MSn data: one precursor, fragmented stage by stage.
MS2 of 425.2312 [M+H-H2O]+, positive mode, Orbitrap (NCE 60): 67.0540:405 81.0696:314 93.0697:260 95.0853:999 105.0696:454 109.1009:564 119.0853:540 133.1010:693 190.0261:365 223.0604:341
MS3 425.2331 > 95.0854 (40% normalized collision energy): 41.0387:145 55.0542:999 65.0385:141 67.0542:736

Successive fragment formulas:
C26H33O5+ -(C19H22O5)-> C7H11+
Formula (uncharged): C26H34O6
Deduced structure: COc1cc2ccc(=O)oc2c(OC)c1OCC1C(C)=CCC2C(C)(C)C(O)CCC12C
Taxa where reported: Achillea pseudopectinata, Achillea ochroleuca
